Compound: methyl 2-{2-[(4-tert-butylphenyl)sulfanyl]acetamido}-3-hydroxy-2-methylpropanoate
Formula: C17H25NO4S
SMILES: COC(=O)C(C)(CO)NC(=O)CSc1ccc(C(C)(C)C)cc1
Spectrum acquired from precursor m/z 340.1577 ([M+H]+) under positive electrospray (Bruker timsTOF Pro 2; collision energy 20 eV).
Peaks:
74.060 | 16
84.045 | 4
116.071 | 25
134.082 | 100
151.022 | 2
179.089 | 4
206.064 | 3
280.137 | 27
308.132 | 7
322.148 | 17
340.159 | 13
Collision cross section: 182.1
